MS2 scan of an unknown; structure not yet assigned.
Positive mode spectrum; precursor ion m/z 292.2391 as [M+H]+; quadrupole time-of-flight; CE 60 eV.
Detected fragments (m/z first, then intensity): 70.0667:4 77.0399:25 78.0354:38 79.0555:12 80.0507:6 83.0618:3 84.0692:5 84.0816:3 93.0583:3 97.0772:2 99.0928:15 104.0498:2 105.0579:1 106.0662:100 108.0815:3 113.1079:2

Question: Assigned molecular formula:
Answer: C17H29N3O
Question: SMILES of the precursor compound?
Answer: CC(c1cccnc1)N1CCN(CC(O)C(C)(C)C)CC1
